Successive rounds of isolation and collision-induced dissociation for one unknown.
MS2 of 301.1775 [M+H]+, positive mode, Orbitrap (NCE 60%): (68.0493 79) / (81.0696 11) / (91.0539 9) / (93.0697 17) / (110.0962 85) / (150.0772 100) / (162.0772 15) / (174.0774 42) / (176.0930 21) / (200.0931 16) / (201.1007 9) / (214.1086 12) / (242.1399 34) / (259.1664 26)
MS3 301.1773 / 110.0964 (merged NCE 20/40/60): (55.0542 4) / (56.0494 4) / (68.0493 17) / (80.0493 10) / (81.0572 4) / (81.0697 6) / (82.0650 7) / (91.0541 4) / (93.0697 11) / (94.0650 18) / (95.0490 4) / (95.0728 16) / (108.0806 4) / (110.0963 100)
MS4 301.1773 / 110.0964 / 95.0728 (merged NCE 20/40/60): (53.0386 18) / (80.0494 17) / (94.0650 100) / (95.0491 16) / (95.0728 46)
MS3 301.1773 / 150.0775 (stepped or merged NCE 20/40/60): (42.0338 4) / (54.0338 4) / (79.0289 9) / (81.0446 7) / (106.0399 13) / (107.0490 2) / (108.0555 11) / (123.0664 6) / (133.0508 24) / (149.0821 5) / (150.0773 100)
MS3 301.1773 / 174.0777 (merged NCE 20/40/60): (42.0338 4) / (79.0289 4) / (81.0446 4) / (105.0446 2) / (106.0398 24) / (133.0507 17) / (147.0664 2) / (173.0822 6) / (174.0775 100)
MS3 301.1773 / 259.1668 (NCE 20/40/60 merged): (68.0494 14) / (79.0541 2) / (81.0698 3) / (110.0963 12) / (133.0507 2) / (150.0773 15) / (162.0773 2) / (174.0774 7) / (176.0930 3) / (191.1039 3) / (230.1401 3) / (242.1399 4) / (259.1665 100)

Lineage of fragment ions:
C15H21N6O+, minus C8H9N5O gives C7H12N+, minus CH3 gives C6H9N+
C15H21N6O+, minus C9H13NO gives C6H8N5+
C15H21N6O+, minus C7H13NO gives C8H8N5+
C15H21N6O+, minus C2H2O gives C13H19N6+
1. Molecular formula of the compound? C15H20N6O
2. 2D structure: CC(=O)N1CC2CC(C)N(c3ncnc4ncn(C)c34)C2C1
3. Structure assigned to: 1-[2-methyl-1-(7-methyl-7H-purin-6-yl)-octahydropyrrolo[2,3-c]pyrrol-5-yl]ethan-1-one
